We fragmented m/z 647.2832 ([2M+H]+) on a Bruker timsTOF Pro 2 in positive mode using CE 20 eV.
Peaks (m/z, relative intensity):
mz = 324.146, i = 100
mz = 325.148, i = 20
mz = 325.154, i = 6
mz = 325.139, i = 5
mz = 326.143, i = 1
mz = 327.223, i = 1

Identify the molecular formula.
C17H17N5O2
Which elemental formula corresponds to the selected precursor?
C34H35N10O4+
